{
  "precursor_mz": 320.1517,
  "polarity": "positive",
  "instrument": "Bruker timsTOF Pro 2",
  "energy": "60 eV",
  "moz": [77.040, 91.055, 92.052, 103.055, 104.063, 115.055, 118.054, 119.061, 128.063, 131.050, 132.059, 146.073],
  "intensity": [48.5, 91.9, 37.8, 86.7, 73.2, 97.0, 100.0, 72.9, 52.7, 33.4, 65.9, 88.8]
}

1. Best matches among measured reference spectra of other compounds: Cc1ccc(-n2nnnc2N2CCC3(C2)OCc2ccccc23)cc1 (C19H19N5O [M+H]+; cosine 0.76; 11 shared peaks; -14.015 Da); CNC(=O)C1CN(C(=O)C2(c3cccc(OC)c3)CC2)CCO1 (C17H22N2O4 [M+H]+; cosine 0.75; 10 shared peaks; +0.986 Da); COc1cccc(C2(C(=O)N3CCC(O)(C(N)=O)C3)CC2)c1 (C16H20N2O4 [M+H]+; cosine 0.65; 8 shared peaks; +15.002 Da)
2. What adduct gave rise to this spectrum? [M+H]+
3. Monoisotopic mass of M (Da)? 319.1433
4. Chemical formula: C18H17N5O
5. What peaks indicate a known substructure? 91.055 = benzyl/tropylium, 77.040 = phenyl
6. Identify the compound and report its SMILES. c1ccc(-n2nnnc2N2CCC3(C2)OCc2ccccc23)cc1
